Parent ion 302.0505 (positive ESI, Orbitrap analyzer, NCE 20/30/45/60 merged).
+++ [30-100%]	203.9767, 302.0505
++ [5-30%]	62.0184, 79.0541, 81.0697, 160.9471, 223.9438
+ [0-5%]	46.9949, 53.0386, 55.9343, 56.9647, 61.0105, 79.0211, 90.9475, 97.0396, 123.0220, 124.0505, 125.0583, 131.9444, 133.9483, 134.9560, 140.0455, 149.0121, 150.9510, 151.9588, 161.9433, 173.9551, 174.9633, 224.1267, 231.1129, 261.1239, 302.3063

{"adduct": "[M+H]+", "neutral_mass": "301.0426", "precursor_ion": "C11H17BrN3O2+", "fragments": "203.9767 C5H7BrN3O+, 125.0583 C5H7N3O+, 81.0697 C6H9+, 79.0541 C6H7+", "formula": "C11H16BrN3O2", "groups": "alcohol, aniline nitrogen, aryl bromide", "smiles": "c1(NC2CCC(O)CC2)cnn(C)c(=O)c1Br"}
